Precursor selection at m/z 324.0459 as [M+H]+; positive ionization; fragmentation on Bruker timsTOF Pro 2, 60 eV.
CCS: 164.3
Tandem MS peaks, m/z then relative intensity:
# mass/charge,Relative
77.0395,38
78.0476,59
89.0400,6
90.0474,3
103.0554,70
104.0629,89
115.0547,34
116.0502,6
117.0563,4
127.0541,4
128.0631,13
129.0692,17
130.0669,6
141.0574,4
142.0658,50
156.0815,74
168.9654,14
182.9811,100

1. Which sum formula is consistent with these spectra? C12H14BrN5O
2. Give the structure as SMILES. c1(Cn2cc(CNC(N)=O)nn2)cccc(C)c1Br
